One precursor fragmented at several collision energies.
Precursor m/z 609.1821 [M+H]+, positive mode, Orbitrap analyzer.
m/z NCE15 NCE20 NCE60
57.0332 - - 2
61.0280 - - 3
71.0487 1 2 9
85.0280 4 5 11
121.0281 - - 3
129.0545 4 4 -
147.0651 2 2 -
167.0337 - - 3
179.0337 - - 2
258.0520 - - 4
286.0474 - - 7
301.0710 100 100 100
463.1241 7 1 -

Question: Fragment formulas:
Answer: 301.0710 C16H13O6+; 85.0280 C4H5O2+
Question: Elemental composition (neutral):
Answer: C28H32O15
Question: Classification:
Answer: Flavonoids / Flavonoid glycosides
Question: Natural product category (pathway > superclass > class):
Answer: Shikimates and Phenylpropanoids > Flavonoids
Question: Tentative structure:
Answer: OCC1OC(Oc2c(-c3ccc(OC)cc3)oc3cc(OC4OC(C)C(O)C(O)C4O)cc(O)c3c2=O)C(O)C(O)C1O
